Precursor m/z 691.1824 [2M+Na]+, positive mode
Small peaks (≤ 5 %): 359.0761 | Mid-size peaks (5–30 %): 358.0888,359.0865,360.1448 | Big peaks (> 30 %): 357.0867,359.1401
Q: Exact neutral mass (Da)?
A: 334.0963
Q: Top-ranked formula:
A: C14H17F3N2O2S
Q: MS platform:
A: Bruker timsTOF Pro 2
Q: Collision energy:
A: stepped 20/40/60 eV
Q: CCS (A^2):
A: 252.0
